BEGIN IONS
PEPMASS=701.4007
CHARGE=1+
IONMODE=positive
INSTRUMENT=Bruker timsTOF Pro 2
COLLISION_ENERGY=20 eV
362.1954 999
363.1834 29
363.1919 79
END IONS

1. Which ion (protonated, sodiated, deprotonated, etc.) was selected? [2M+Na]+
2. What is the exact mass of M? 339.2059
3. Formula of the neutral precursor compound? C19H25N5O
